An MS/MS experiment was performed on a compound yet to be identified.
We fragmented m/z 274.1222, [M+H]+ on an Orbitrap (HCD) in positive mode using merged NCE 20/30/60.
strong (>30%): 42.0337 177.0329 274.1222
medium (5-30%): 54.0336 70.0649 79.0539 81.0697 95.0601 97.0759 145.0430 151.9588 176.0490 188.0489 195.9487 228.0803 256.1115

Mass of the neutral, [M+H]+ basis: 274.1222 - 1.0073 = 273.1149 Da
14 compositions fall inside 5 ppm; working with C11H19N3O3S (+0.8 ppm; RDBE 4).
Sub-formulas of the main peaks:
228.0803 C9H14N3O2S+, loss of C2H6O
188.0489 C6H10N3O2S+, loss of C5H10O
176.0490 C5H10N3O2S+, loss of C6H10O
81.0697 C6H9+, loss of C5H11N3O3S
42.0337 C2H4N+, loss of C9H16N2O3S
Formula C11H19N3O3S - structure Cc1nc(S(=O)(=O)N2CCCC2CCO)cn1C.
